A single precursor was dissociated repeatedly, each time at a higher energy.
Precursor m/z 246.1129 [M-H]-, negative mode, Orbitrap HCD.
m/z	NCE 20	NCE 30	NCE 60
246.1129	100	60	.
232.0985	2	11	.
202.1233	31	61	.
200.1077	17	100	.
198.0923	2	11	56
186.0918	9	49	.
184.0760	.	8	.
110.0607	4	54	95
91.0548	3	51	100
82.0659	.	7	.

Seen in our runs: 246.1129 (C14H16NO3-) tops the low-energy scan, 91.0548 (C7H7-) tops the high-energy scan.
fragments	232.0985 C13H14NO3-, 202.1233 C13H16NO-, 200.1077 C13H14NO-, 198.0923 C13H12NO-, 186.0918 C12H12NO-, 110.0607 C6H8NO-, 91.0548 C7H7-
formula	C14H17NO3
smiles	Cc1ccccc1C(=O)N1CCCCC1C(=O)O
name	1-(2-METHYLBENZOYL)PIPERIDINE-2-CARBOXYLIC ACID
